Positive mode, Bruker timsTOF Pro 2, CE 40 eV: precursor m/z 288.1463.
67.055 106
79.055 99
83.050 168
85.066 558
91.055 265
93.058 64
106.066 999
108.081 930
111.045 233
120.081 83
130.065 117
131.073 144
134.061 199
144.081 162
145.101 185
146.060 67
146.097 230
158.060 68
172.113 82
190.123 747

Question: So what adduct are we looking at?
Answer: [M+H]+
Question: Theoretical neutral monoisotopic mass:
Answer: 287.1382
Question: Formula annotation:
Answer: C14H17N5O2
Question: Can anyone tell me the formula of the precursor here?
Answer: C14H18N5O2+
Question: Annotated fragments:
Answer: 190.123 C12H16NO+, 108.081 C7H10N+, 106.066 C7H8N+, 91.055 C7H7+, 85.066 C5H9O+
Question: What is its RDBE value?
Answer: 9
Question: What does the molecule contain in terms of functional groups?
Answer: amide, benzene ring
Question: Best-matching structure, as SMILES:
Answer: c1(Cc2nn[nH]n2)cccc(NC(=O)C2CCCCO2)c1
